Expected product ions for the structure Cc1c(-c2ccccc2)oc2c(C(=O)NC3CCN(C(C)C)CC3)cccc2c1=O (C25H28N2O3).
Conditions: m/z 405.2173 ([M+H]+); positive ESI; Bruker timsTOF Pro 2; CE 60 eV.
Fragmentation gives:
mz <- c(84.082, 91.019, 119.014, 126.129, 147.008, 263.072)
intensity <- c(4.3, 4.0, 8.9, 4.2, 100.0, 8.6)
Collision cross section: 202.0
